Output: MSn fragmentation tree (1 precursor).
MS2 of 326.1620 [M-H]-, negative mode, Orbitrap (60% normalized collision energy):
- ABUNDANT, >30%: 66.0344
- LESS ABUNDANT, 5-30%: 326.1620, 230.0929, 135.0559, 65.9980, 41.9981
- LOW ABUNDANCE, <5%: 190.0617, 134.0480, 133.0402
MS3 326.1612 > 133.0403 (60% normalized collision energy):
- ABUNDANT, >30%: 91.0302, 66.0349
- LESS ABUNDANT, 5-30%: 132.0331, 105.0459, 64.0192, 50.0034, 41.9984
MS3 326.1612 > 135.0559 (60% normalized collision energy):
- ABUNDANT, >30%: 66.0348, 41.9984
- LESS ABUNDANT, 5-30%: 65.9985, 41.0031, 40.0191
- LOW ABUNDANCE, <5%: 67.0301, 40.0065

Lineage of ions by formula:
C17H20N5O2- -(C10H15N3O)-> C7H5N2O-
C17H20N5O2- -(C10H13N3O)-> C7H7N2O-
Formula	C17H21N5O2
Smiles	Cn1cc(CC2CCN(C(=O)c3cc(=O)[nH]c(C4CC4)n3)C2)cn1
